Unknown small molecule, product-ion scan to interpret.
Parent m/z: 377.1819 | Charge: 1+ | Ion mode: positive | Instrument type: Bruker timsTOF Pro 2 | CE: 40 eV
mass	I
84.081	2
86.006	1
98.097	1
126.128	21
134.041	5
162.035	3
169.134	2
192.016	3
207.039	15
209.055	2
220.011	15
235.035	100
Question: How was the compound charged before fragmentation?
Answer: [M+H]+
Question: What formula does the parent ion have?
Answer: C19H26FN4OS+
Question: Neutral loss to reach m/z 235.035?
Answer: C8H18N2
Question: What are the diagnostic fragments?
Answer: 84.081 = tetrahydropyridinium (piperidine type)
Question: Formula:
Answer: C19H25FN4OS
Question: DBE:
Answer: 9
Question: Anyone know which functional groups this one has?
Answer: amide; tertiary amine; thioether; benzene ring; piperidine; imidazole; aryl fluoride
Question: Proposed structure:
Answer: CCCN1CCC(NC(=O)c2cnc(SC)n2-c2ccc(F)cc2)CC1
